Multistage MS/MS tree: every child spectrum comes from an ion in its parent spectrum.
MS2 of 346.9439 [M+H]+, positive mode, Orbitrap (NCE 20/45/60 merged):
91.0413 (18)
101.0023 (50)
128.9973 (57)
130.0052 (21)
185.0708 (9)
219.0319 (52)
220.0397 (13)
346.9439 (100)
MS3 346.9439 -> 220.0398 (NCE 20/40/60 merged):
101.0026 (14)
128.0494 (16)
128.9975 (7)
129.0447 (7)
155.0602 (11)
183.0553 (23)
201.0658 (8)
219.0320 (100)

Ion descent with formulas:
C11H9ClIN2O+ -(I)-> C11H9ClN2O+
formula: C11H8ClIN2O
smiles: Cc1nc(I)ccc1Oc1ccnc(Cl)c1
